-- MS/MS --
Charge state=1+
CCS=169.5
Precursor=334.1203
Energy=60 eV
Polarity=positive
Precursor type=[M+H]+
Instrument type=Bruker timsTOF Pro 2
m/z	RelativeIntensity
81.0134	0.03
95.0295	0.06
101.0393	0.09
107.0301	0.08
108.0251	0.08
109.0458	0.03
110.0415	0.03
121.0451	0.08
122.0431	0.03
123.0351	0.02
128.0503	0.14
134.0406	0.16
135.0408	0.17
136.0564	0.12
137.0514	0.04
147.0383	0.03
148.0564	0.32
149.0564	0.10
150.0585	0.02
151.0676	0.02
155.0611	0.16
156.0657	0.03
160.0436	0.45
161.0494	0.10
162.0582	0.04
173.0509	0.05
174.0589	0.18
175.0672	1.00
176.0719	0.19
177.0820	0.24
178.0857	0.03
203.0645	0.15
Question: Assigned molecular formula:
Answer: C16H16FN3O4
Question: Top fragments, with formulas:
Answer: 177.0820 C10H10FN2+; 175.0672 C10H8FN2+; 174.0589 C10H7FN2+; 173.0509 C10H6FN2+; 160.0436 C9H5FN2+; 109.0458 C7H6F+
Question: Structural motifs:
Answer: carboxylic acid; amide; benzene ring; morpholine; aryl fluoride
Question: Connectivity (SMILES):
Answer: Cc1nc2cc(F)cc(C(=O)N3CCOC(C(=O)O)C3)c2nc1C
